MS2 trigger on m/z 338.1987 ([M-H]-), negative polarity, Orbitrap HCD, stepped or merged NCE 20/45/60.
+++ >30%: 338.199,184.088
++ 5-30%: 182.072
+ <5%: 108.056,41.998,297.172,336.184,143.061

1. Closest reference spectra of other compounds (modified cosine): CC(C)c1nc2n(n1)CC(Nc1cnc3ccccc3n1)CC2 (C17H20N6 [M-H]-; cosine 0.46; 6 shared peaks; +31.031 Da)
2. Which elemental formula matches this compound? C19H25N5O
3. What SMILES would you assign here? Cc1ccc(Nc2cccc(C(=O)NCC3(C)CCNCC3)c2)nn1
